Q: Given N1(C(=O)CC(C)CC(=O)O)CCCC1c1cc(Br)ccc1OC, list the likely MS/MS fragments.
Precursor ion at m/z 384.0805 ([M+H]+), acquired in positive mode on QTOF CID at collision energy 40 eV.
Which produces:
[100.0763 / 4 <C5H10NO+>; 112.0762 / 3 <C6H10NO+>; 128.0705 / 3 <C6H10NO2+>; 129.0702 / 6 <C10H9+>; 144.0576 / 3 <C10H8O+>; 145.0652 / 18 <C10H9O+>; 159.0811 / 14 <C11H11O+>; 160.0884 / 100 <C11H12O+>; 168.9649 / 7 <C7H6Br+>; 198.9756 / 13 <C8H8BrO+>; 239.0072 / 5 <C11H12BrO+>; 338.0752 / 3 <C16H21BrNO2+>]
